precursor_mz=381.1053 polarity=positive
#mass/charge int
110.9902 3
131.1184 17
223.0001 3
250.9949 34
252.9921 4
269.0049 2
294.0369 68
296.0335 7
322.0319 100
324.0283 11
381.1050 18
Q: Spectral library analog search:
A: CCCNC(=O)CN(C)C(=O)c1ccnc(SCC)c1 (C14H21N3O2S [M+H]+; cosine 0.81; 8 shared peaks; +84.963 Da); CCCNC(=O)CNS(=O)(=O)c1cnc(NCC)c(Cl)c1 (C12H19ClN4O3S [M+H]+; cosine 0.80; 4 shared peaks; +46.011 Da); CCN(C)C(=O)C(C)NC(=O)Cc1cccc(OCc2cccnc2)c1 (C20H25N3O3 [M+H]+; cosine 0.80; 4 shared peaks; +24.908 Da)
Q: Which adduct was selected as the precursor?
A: [M+H]+
Q: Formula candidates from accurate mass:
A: C16H20N4O3S2 (+0.9 ppm), C9H17F4N6O4P (-1.3 ppm), C11H12F4N8O3 (+3.1 ppm), C17H21N2O4PS (+5.4 ppm); 166 CHNOPSFCl formulas within 10 ppm
Q: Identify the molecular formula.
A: C16H20N4O3S2
Q: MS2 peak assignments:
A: 322.0319 C13H12N3O3S2+; 294.0369 C12H12N3O2S2+; 250.9949 C10H7N2O2S2+; 223.0001 C9H7N2OS2+; 131.1184 C6H15N2O+
Q: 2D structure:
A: CCCNC(=O)CN(C)C(=O)Cc1csc(NC(=O)c2cccs2)n1
Q: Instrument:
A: Bruker timsTOF Pro 2
Q: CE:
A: 20 eV
Q: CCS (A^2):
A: 185.5
